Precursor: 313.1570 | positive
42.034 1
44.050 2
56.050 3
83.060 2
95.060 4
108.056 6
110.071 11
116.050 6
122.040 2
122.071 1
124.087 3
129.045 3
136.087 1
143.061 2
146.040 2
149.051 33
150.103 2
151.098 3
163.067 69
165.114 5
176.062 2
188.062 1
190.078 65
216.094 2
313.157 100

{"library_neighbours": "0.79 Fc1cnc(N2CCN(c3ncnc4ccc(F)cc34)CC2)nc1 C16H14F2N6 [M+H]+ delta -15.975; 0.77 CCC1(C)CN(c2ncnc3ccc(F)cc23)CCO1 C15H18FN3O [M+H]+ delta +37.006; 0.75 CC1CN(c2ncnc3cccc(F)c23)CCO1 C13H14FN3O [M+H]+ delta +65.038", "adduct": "[M+H]+", "formula": "C16H17FN6", "fragments": "190.078 C10H9FN3+, 165.114 C8H13N4+, 149.051 C8H6FN2+, 110.071 C5H8N3+, 108.056 C5H6N3+, 95.060 C5H7N2+", "smiles": "Cn1cc(N2CCN(c3ncnc4c(F)cccc34)CC2)cn1", "instrument": "Orbitrap ID-X", "collision_energy": "merged NCE 20/45/60"}
